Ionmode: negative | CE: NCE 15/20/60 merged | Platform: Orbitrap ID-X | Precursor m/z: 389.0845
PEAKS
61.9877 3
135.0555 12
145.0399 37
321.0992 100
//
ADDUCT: [M+Cl]-
FORMULA: C18H18N4O2S
PRECURSOR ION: C18H18ClN4O2S-
SMILES: Cc1ccc(-c2ccc(=O)n(C(C)C(=O)Nc3ncc(C)s3)n2)cc1
